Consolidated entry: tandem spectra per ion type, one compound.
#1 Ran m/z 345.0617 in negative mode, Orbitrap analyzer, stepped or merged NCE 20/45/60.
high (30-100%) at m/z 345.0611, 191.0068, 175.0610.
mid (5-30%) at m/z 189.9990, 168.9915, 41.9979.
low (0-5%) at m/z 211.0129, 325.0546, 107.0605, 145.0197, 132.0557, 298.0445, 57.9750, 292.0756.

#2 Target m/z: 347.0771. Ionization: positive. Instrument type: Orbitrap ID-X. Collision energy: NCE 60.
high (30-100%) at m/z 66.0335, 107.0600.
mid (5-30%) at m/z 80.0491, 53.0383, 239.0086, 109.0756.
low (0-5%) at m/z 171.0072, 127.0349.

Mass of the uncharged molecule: 346.0690 from 345.0617 as [M-H]-; 346.0698 from 347.0771 as [M+H]+.
1. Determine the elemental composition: C16H12F2N4OS
2. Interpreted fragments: from the [M-H]- precursor, 325.0546 C16H10FN4OS-; 211.0129 C9H5F2N2S-; 189.9990 C9H3FN2S-; 107.0605 C6H7N2-; 41.9979 CNO-
3. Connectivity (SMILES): O=C(Nc1nc(-c2ccc(F)cc2F)cs1)c1ncnc(C)c1C
